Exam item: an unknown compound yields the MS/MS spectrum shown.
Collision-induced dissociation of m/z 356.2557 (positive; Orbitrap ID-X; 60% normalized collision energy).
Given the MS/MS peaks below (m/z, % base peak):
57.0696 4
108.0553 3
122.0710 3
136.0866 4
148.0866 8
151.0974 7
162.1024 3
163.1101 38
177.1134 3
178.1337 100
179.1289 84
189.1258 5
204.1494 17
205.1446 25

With [M+H]+ as the ion type, we get M = 356.2557 - 1.0073 = 355.2484.
My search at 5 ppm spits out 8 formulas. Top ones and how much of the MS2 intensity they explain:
C19H29N7 -0.1 ppm, 100%
C15H34FN3O5 +0.5 ppm, 1%
C21H32F3N -0.7 ppm, 1%
C16H30FN7O -3.3 ppm, 100%
C18H33N3O4 +3.7 ppm, 50%
Fragment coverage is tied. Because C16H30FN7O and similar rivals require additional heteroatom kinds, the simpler C19H29N7 is chosen (-0.1 ppm; RDBE 9).
Top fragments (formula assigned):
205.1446 C11H17N4+, loss of C8H13N3
204.1494 C12H18N3+, loss of C7H12N4
189.1258 C11H15N3+, loss of C8H15N4
179.1289 C9H15N4+, loss of C10H15N3
178.1337 C10H16N3+, loss of C9H14N4
163.1101 C9H13N3+, loss of C10H17N4
151.0974 C7H11N4+, loss of C12H19N3
148.0866 C8H10N3+, loss of C11H20N4
136.0866 C7H10N3+, loss of C12H20N4
Conclusion: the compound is CCNc1cc(C)nc(N2CCN(c3ccc(C(C)(C)C)nn3)CC2)n1, formula C19H29N7.
